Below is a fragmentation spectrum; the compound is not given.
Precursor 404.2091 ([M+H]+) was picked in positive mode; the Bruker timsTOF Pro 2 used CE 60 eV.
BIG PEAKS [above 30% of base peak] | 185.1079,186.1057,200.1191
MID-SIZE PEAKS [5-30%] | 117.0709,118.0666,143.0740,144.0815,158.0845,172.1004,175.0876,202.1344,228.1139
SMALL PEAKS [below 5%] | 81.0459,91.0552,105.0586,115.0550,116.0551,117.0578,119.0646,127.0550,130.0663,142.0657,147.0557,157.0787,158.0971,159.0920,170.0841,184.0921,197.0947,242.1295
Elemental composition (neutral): C23H25N5O2
Enter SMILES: CCn1c(=O)n(CC(=O)NC(C)c2ccc(-n3ccnc3C)cc2)c2ccccc21
